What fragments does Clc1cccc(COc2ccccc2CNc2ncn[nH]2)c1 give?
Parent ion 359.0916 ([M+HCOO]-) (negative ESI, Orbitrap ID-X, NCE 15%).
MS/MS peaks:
weak | 207.043
medium | 44.998; 171.067
strong | 313.085
